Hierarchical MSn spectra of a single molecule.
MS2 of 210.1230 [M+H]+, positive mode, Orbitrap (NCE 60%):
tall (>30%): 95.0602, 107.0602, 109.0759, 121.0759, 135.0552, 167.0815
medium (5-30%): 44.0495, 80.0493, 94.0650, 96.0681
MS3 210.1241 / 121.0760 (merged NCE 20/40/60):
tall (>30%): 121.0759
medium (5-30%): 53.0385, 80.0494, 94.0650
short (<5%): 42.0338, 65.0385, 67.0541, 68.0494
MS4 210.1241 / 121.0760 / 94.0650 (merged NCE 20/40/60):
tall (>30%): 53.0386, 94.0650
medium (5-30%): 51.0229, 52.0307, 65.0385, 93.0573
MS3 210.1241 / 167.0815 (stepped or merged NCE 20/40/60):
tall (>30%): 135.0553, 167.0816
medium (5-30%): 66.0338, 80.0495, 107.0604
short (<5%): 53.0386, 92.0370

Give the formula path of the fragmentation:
C10H16N3O2+, minus C3H7NO2 gives C7H9N2+, minus CHN gives C6H8N+
C10H16N3O2+, minus C2H5N gives C8H11N2O2+
So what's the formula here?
C10H15N3O2
Inferred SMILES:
COC(=O)C1CNCC1c1cncn1C
